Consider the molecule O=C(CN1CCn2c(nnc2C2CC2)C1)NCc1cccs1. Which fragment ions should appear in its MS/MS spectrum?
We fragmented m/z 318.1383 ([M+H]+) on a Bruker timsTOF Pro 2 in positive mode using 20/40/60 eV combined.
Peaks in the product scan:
strong (>30%): 97.011 [C5H5S+] 318.139 [C15H20N5OS+]
medium (5-30%): 122.072 [C6H8N3+] 149.083 [C7H9N4+] 163.098 [C8H11N4+] 164.106
weak (<5%): 68.050 [C4H6N+] 136.087 [C7H10N3+] 149.108 151.098 [C7H11N4+] 177.114 [C9H13N4+]
